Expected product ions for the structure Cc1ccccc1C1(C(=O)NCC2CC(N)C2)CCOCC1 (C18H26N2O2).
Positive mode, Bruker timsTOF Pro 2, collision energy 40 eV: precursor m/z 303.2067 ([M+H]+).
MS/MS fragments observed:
# s [> 30 %]
105.070 [C8H9+]	117.071 [C9H9+]	119.086 [C9H11+]	131.086 [C10H11+]	142.078 [C11H10+]	145.102 [C11H13+]	157.102 [C12H13+]
# m [5–30 %]
175.112 [C12H15O+]
Collision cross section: 171.0
